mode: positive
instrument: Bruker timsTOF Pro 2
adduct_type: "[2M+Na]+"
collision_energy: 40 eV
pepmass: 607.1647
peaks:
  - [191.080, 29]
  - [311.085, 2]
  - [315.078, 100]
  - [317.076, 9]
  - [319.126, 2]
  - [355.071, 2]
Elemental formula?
C14H16N2O3S
Which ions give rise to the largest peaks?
315.078 C14H16N2NaO3S+, 191.080 C8H12N2NaO2+
Detected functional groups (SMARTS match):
amide, lactam, thioether, benzene ring
Output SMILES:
CN1CCC(NC(=O)C2CSc3ccccc3O2)C1=O
